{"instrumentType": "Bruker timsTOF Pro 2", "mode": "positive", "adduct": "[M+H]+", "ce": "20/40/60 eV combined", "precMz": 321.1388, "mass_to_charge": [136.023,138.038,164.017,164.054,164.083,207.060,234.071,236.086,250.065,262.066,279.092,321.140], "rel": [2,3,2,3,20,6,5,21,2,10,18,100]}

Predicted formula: C15H20N4O2S
Molecular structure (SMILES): Cc1nc(-c2c(C)c(C)nn(C)c2=O)sc1C(=O)NC(C)C
